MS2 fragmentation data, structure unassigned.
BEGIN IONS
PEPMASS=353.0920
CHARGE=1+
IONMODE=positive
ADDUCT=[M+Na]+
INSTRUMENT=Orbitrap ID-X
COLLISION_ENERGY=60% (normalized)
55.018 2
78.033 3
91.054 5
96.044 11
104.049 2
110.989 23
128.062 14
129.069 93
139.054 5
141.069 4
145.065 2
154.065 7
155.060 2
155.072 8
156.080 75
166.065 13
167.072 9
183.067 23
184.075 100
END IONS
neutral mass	330.1038
precursor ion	C17H18N2NaO3S+
fragments	129.069 C10H9+; 128.062 C10H8+
formula	C17H18N2O3S
rdbe	10
groups	benzene ring, pyrazole
smiles	CCCCOc1ccc2cc(S(=O)(=O)n3cccn3)ccc2c1
